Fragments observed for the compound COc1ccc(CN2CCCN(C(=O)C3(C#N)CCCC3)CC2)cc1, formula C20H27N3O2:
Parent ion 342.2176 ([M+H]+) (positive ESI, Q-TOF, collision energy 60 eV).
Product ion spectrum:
strong (30-100%) at m/z 121.0658 [C8H9O+].
medium (5-30%) at m/z 77.0390 [C6H5+] / 78.0467 [C6H6+] / 91.0549 [C7H7+].
weak (0-5%) at m/z 106.0421.
Collision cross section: 183.4
